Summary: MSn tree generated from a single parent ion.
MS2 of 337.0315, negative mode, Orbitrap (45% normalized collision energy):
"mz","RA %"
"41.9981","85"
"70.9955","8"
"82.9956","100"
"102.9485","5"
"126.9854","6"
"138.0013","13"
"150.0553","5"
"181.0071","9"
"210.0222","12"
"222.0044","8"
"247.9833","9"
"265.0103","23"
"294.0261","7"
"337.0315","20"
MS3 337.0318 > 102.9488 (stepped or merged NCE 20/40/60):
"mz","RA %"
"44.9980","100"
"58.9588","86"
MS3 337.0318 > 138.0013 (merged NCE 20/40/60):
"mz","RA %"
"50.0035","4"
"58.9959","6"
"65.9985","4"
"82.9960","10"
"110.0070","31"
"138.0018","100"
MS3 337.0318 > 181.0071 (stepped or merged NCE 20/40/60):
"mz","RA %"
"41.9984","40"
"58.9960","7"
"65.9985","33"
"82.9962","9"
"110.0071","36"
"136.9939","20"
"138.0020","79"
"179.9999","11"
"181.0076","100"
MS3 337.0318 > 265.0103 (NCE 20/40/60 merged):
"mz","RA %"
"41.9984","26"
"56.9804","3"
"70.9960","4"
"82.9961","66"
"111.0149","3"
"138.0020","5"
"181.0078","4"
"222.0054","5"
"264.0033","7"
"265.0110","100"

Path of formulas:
C14H13N2O4S2- -(C8H9NO3S)-> C6H4NOS-
C14H13N2O4S2- -(C7H8O2S)-> C7H5N2O2S-
C14H13N2O4S2- -(C3H4O2)-> C11H9N2O2S2-
{"adduct": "[M-H]-", "formula": "C14H14N2O4S2", "smiles": "CCOC(=O)c1c(NC(=O)c2cccs2)sc(C(N)=O)c1C"}
